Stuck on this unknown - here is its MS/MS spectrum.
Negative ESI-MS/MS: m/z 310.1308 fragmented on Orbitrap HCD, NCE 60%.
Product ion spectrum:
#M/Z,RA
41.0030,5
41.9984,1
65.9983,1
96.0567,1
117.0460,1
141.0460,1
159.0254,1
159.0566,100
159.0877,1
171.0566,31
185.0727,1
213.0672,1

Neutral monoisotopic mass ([M-H]-): 310.1308 + 1.0073 = 311.1381 Da
Filtering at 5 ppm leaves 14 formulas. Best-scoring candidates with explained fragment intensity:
C16H17N5O2 -0.5 ppm, 99%
C8H19ClFN9O -1.4 ppm, 99%
C13H18FN5O3 -4.2 ppm, 99%
Result: C16H17N5O2 (-0.5 ppm, RDBE 11). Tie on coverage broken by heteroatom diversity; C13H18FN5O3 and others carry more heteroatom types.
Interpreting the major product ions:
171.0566 C10H7N2O-, loss of C6H9N3O
159.0566 C9H7N2O-, loss of C7H9N3O
41.0030 C2HO-, loss of C14H15N5O
Formula C16H17N5O2 - structure Cn1cc(NC(=O)CCCc2nc(=O)c3ccccc3[nH]2)cn1.
